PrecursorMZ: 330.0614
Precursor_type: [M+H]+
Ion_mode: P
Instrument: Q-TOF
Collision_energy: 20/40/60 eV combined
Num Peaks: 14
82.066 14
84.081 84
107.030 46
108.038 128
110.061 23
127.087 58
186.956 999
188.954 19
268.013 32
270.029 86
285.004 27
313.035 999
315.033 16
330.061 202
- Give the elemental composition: C13H17BrFN3O
- SMILES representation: NC(=O)N1CCC(NCc2cc(Br)ccc2F)CC1
